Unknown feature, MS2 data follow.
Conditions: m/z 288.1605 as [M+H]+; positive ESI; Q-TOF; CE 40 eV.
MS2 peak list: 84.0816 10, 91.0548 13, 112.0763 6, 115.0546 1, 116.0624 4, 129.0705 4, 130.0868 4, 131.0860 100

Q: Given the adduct [M+H]+, what is the neutral mass? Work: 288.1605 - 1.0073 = 287.1532 Da.
10 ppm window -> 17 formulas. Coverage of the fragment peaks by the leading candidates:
C17H21NO3 +3.8 ppm, 93%
C11H22N5O2P +7.4 ppm, 90%
C10H18FN7O2 +9.1 ppm, 90%
Highest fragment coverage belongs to C17H21NO3, which deviates by +3.8 ppm and has RDBE 8.
Reading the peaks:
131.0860 C10H11+, loss of C7H11NO3
130.0868 C6H12NO2+, loss of C11H10O
112.0763 C6H10NO+, loss of C11H12O2
91.0548 C7H7+, loss of C10H15NO3; benzyl/tropylium
84.0816 C5H10N+, loss of C12H12O3
Annotated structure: 3-methyl-1-(1,2,3,4-tetrahydronaphthalene-1-carbonyl)pyrrolidine-3-carboxylic acid (C17H21NO3), CC1(C(=O)O)CCN(C(=O)C2CCCc3ccccc32)C1
